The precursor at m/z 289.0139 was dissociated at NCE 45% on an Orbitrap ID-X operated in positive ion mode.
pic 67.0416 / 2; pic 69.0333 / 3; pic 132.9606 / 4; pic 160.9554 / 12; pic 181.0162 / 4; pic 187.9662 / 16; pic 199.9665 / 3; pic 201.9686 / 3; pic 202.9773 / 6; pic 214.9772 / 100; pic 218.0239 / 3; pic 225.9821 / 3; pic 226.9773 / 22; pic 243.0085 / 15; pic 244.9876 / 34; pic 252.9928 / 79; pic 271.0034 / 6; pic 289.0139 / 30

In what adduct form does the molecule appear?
[M+H]+
Proposed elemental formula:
C11H10Cl2N2O3
Assign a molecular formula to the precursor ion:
C11H11Cl2N2O3+
Main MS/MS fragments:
252.9928 C11H7Cl2N2O+, 244.9876 C9H7Cl2N2O2+, 226.9773 C9H5Cl2N2O+, 214.9772 C8H5Cl2N2O+, 187.9662 C7H4Cl2NO+
Translate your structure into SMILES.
OC1CN(c2nc3cc(Cl)cc(Cl)c3o2)CC1O
